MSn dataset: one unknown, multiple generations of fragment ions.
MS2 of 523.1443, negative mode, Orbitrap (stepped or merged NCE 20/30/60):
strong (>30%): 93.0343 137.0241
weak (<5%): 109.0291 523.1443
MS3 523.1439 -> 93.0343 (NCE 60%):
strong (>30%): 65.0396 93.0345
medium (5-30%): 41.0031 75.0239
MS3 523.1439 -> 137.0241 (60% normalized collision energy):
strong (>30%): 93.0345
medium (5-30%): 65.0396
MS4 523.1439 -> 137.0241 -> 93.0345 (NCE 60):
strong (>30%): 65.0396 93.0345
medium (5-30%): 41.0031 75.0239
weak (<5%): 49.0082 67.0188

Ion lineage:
C24H27O13- -(C18H22O12)-> C6H5O-
C24H27O13- -(C17H22O10)-> C7H5O3- -(CO2)-> C6H5O-
1. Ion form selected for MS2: [M-H]-
2. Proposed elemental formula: C24H28O13
3. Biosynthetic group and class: Terpenoids / Meroterpenoids
4. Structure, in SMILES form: O=C(OCC1(O)COC(OC2C(Oc3ccc(O)cc3)OC(CO)C(O)C2O)C1O)c1ccc(O)cc1
